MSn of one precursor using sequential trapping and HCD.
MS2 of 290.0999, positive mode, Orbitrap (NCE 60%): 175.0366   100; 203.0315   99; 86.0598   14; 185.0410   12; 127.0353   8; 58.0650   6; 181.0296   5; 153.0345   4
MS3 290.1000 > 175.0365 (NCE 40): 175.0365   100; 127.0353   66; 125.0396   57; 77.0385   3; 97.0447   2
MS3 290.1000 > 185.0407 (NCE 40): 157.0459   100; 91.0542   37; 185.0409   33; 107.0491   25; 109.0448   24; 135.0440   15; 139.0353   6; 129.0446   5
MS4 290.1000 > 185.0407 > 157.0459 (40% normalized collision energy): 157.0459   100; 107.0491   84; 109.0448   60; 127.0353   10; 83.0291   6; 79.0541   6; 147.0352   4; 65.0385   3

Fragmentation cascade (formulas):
C13H15F3NO3+ -(C5H9NO2)-> C8H6F3O+
C13H15F3NO3+ -(C4H8FNO)-> C9H7F2O2+ -(CO)-> C8H7F2O+
- Identify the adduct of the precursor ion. [M+H]+
- What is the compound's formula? C13H14F3NO3
- Which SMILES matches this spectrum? O=C(O)c1ccc(CN2CCOCC2)c(C(F)(F)F)c1
